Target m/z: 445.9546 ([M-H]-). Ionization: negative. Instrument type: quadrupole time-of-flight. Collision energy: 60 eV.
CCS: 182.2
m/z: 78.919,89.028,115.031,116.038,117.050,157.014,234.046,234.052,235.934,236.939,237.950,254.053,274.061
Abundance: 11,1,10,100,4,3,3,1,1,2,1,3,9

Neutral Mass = 446.9612
Fragments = 78.919 Br-
Formula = C14H9BrF3N5O2S
Rdbe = 11
Smiles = O=S(=O)(Nc1ccc(Br)c(C(F)(F)F)c1)c1cccc(-n2cnnn2)c1
Name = N-[4-bromo-3-(trifluoromethyl)phenyl]-3-(1H-1,2,3,4-tetrazol-1-yl)benzene-1-sulfonamide
